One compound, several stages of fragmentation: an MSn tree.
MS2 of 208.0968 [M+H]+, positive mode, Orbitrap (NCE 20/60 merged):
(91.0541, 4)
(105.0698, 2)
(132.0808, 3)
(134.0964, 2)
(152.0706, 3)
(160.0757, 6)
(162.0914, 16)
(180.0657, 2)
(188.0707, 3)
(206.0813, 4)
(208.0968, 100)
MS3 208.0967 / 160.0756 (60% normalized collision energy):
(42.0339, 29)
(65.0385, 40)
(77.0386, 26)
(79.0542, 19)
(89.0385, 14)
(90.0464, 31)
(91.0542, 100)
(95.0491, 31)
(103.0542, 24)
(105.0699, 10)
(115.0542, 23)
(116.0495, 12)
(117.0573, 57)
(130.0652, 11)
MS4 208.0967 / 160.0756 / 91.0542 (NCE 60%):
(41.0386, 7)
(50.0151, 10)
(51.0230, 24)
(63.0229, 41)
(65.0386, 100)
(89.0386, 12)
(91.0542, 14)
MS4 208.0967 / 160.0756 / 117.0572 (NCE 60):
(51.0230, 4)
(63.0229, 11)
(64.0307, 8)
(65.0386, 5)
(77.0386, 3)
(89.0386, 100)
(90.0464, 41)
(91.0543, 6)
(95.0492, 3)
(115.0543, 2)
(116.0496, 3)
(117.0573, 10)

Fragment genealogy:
C11H14NO3+, minus CH4O2 gives C10H10NO+, minus C2H3O gives C8H7N+
Question: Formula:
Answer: C11H13NO3
Question: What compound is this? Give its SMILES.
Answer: Cn1cc(C(=O)O)c2c(c1=O)CCCC2
Question: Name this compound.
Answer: 2-methyl-1-oxo-1,2,5,6,7,8-hexahydroisoquinoline-4-carboxylic acid
